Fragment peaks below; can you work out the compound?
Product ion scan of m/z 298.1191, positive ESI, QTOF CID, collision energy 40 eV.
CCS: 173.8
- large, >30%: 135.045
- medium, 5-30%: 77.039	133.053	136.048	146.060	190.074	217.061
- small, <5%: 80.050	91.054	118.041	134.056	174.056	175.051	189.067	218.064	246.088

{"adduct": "[M+H]+", "formula": "C16H15N3O3", "name": "1-(3-ethynylazetidin-1-yl)-2-[5-(2-methoxyphenyl)-1,3,4-oxadiazol-2-yl]ethan-1-one", "smiles": "C#CC1CN(C(=O)Cc2nnc(-c3ccccc3OC)o2)C1"}
